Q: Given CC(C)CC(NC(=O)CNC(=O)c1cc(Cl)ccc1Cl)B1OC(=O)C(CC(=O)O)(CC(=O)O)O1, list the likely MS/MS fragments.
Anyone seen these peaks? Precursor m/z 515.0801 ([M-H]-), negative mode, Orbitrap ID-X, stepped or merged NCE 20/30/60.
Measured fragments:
{"Mz": [515.0787,341.0621,286.1092,173.0082,154.9977,129.0188,111.0084,85.0293,83.0138,67.0188],
 "i": [0.26,0.05,0.10,0.10,0.19,0.13,1.00,0.16,0.04,0.07],
 "ann": ["C20H22BCl2N2O9-","","","","","C5H5O4-","C5H3O3-","C4H5O2-","C4H3O2-","C4H3O-"]}
